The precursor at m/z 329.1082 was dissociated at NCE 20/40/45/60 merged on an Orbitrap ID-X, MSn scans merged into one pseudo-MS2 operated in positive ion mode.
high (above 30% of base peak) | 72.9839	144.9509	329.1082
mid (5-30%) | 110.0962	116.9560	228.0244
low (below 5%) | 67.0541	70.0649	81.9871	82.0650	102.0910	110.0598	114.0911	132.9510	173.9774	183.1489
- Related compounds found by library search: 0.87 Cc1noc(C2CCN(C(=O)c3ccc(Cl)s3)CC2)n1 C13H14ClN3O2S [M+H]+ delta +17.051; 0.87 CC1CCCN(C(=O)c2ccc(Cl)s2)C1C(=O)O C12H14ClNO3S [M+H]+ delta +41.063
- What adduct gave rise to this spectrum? [M+H]+
- Candidate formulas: C14H21N2O3PS (-0.4 ppm), C15H21ClN2O2S (-0.9 ppm), C9H16N10S2 (+2.6 ppm); 35 CHNOPSFCl formulas within 5 ppm
- Write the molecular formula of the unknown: C15H21ClN2O2S
- Write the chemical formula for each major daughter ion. 228.0244 C10H11ClNOS+; 144.9509 C5H2ClOS+; 116.9560 C4H2ClS+; 110.0962 C7H12N+; 81.9871 C4H2S+
- Structure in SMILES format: COC1CCN(C2CCN(C(=O)c3ccc(Cl)s3)CC2)C1
